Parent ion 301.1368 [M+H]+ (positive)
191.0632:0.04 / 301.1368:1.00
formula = C17H20N2OS
precursor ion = C17H21N2OS+
smiles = Cc1nc(-c2cccc(NC(=O)C3CCCCC3)c2)cs1
instrument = Orbitrap ID-X
collision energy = NCE 20%
